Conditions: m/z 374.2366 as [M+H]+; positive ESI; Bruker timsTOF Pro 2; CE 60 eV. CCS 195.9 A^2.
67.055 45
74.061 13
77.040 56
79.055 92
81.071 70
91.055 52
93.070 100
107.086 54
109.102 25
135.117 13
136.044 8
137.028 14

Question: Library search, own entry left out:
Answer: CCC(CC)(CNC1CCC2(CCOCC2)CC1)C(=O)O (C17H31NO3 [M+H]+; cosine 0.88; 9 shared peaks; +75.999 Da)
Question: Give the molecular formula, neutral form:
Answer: C19H35NO4S
Question: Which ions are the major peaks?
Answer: 109.102 C8H13+, 107.086 C8H11+, 93.070 C7H9+, 91.055 C7H7+, 81.071 C6H9+, 79.055 C6H7+, 77.040 C6H5+, 67.055 C5H7+
Question: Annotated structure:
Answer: CC(COC1CCCC1)CS(=O)(=O)NC1CCOC2(CCCCC2)C1
